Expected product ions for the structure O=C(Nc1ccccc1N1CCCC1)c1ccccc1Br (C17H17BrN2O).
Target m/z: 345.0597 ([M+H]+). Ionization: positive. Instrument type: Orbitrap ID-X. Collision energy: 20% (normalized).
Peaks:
HIGH (> 30 %): 327.050 [C17H16BrN2+] 345.060 [C17H18BrN2O+]
MID (5–30 %): 161.107 [C10H13N2+] 182.944 [C7H4BrO+]
LOW (≤ 5 %): 168.965
